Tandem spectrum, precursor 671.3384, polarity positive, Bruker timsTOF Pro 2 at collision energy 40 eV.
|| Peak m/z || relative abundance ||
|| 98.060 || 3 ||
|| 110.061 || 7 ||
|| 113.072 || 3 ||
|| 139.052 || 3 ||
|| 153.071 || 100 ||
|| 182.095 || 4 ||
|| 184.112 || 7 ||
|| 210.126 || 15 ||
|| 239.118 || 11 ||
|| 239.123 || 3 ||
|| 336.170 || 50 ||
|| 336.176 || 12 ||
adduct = [2M+H]+
formula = C17H22FN3O3
groups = methoxy, urea, benzene ring, aryl fluoride
name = 3-[(3,5-dimethyl-1,2-oxazol-4-yl)methyl]-1-[1-(3-fluoro-4-methoxyphenyl)ethyl]-3-methylurea
smiles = COc1ccc(C(C)NC(=O)N(C)Cc2c(C)noc2C)cc1F
